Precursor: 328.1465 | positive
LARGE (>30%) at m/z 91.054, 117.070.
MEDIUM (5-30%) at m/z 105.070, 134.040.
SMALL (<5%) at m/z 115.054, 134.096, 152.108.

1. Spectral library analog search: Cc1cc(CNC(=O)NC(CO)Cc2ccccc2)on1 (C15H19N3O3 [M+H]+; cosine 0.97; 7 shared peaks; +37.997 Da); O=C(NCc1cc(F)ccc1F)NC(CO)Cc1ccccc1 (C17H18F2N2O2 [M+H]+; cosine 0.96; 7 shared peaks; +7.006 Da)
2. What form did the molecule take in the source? [M+H]+
3. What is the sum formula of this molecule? C18H18FN3O2
4. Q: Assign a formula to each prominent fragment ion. 134.040 C8H5FN+, 117.070 C9H9+, 115.054 C9H7+, 105.070 C8H9+, 91.054 C7H7+
5. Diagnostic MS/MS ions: 91.054 = benzyl/tropylium
6. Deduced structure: c1c(C#N)ccc(F)c1CNC(=O)NC(CO)Cc1ccccc1
7. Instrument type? Bruker timsTOF Pro 2
8. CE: 40 eV
9. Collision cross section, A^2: 176.2
